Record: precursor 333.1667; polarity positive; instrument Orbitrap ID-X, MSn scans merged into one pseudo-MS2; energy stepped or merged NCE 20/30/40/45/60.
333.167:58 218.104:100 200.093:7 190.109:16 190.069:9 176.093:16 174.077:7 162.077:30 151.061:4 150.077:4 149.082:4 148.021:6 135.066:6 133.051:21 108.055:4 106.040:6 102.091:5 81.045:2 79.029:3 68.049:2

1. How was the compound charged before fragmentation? [M+H]+
2. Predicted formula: C15H20N6O3
3. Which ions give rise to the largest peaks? 218.104 C10H12N5O+; 200.093 C10H10N5+; 190.109 C9H12N5+; 176.093 C8H10N5+; 174.077 C8H8N5+; 162.077 C7H8N5+; 135.066 C6H7N4+; 133.051 C6H5N4+
4. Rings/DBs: 9
5. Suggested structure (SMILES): Cn1cnc2c(N3CCOC(C(=O)N4CCOCC4)C3)ncnc21
6. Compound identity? 9-methyl-6-[2-(morpholine-4-carbonyl)morpholin-4-yl]-9H-purine
